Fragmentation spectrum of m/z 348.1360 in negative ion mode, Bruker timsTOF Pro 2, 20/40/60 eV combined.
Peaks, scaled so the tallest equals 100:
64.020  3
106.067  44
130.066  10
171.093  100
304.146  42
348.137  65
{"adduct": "[M-H]-", "candidate_formulas": "C14H24ClF4NO2 (+0.3 ppm), C20H19N3O3 (+1.8 ppm), C9H22ClF2N7O3 (-2.3 ppm); 65 CHNOPSFCl formulas within 10 ppm", "formula": "C20H19N3O3", "fragments": "304.146 C19H18N3O-; 171.093 C11H11N2-; 106.067 C7H8N-", "smiles": "Cc1cccc(-n2ncc(C(=O)Nc3cccc(C(=O)O)c3C)c2C)c1"}
